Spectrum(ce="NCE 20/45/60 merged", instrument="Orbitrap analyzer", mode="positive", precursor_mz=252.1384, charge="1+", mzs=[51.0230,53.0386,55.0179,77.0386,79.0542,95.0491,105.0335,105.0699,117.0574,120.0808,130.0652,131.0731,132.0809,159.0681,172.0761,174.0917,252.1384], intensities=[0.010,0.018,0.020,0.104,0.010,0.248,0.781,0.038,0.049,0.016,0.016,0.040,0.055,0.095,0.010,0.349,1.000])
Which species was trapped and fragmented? [M+H]+
Monoisotopic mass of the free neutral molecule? 251.1310
Q: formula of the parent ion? C17H18NO+
What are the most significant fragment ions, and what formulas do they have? 174.0917 C11H12NO+; 105.0335 C7H5O+; 77.0386 C6H5+
Write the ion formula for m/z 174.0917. C11H12NO+
Loss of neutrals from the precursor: C6H6 (benzene) to 174.0917
Are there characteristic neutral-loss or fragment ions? 105.0335 = benzoyl; 77.0386 = phenyl
What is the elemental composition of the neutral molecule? C17H17NO
From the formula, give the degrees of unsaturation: 10
Functional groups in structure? ketone, aniline nitrogen, benzene ring
Putative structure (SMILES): Cc1ccc(C)c(NC=CC(=O)c2ccccc2)c1
